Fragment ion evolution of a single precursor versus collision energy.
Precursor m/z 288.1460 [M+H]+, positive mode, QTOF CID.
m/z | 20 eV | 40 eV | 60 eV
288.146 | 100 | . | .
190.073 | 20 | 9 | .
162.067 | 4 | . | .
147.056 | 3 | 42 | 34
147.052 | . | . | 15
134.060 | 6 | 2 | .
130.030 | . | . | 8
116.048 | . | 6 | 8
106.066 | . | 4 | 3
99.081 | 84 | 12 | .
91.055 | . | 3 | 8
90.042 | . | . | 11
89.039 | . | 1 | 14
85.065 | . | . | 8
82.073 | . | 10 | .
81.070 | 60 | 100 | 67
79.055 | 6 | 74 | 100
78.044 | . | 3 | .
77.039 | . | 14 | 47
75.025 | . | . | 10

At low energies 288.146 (C14H18N5O2+) dominates the spectrum; 79.055 (C6H7+) does so at high energies.
- Assign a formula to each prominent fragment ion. 190.073 C8H8N5O+; 99.081 C6H11O+; 89.039 C7H5+; 81.070 C6H9+; 79.055 C6H7+; 77.039 C6H5+
- What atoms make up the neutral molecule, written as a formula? C14H17N5O2
- Identify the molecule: 4-{2-[(oxan-2-yl)methyl]-2H-1,2,3,4-tetrazol-5-yl}benzamide
- SMILES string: NC(=O)c1ccc(-c2nnn(CC3CCCCO3)n2)cc1
